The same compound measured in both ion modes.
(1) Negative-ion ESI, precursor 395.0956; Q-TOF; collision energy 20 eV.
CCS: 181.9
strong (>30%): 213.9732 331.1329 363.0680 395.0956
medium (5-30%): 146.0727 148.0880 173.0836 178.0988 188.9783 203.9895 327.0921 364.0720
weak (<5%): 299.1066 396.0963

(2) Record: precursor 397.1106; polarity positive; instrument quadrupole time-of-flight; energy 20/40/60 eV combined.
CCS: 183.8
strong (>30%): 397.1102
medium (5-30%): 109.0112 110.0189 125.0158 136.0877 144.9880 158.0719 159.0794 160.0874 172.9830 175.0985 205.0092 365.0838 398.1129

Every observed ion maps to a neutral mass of 396.1029 from 395.0956 as [M-H]-; 396.1033 from 397.1106 as [M+H]+.
formula	C17H21ClN4O3S
fragments	from the [M+H]+ precursor, 172.9830 C7H6ClOS+, 160.0874 C9H10N3+, 158.0719 C9H8N3+, 144.9880 C6H6ClS+, 125.0158 C7H6Cl+
smiles	COC1CC(c2nc(C3CC3)n[nH]2)N(S(=O)(=O)c2c(C)cccc2Cl)C1
